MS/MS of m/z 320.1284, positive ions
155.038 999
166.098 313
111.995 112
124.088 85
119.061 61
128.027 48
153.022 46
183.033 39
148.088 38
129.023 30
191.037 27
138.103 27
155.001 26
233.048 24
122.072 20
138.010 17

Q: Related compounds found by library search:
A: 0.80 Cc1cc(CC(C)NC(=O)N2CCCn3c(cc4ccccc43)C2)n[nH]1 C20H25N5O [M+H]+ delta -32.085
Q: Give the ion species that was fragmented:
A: [M+H]+
Q: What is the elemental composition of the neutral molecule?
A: C15H18ClN5O
Q: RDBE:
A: 9
Q: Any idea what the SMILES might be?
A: CN(C)c1nccc(C2CN(c3ccc(Cl)cn3)CCO2)n1
Q: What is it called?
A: 4-[4-(5-chloropyridin-2-yl)morpholin-2-yl]-N,N-dimethylpyrimidin-2-amine
Q: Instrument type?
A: Bruker timsTOF Pro 2
Q: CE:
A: 40 eV
Q: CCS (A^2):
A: 178.5
